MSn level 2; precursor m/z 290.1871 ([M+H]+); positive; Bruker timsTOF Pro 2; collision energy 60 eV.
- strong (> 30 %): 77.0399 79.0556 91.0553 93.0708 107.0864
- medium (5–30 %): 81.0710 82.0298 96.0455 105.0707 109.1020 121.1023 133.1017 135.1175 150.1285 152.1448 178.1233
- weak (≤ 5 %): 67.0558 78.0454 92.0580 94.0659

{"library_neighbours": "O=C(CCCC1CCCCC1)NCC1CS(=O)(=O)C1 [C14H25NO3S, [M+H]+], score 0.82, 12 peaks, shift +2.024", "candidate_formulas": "C16H23N3O2 (+2.8 ppm), C15H28ClNO2 (-3.6 ppm), C13H27N3O2S (-8.9 ppm), C11H21F2N7 (-9.8 ppm); 10 CHNOPSFCl formulas within 10 ppm", "formula": "C16H23N3O2", "fragments": "107.0864 C8H11+, 93.0708 C7H9+, 91.0553 C7H7+, 79.0556 C6H7+, 77.0399 C6H5+", "smiles": "C12CCC(CC1)C1CN(C(=O)NCc3cc(C)no3)CC21", "name": "N-[(3-methyl-1,2-oxazol-5-yl)methyl]-4-azatricyclo[5.2.2.0,2,6]undecane-4-carboxamide"}
